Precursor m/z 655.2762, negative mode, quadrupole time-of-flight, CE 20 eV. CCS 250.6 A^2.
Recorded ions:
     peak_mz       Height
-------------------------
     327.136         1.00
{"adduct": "[2M-H]-", "formula": "C18H20N2O4", "rdbe": "10"}
